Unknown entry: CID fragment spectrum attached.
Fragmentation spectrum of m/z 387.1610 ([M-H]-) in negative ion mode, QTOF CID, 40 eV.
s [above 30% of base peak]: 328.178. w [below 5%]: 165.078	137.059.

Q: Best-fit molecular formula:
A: C18H24N6O2S
Q: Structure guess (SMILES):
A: C(=O)(c1ccccc1CN(C)C)N1CCN(CC(=O)Nc2nncs2)CC1
